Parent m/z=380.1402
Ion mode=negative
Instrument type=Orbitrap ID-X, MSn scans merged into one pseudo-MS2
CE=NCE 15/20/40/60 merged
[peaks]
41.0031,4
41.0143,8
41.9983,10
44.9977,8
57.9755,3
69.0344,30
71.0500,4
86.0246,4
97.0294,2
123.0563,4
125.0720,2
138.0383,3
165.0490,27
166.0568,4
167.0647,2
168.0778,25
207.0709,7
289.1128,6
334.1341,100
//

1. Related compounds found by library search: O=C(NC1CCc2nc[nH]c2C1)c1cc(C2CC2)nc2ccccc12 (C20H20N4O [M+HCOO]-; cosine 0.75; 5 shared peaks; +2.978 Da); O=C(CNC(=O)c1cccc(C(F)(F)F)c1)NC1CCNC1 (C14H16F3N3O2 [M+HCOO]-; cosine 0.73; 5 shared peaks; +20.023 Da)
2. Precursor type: [M+HCOO]-
3. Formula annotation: C15H21N5O2S
4. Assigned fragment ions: 334.1341 C15H20N5O2S-; 69.0344 C4H5O-; 41.9983 CNO-
5. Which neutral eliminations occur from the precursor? CH2O2 (formic acid from the adduct) to 334.1341
6. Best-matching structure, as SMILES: NC(=O)C1(O)CCN(c2nn3cc(C4CCCC4)nc3s2)CC1
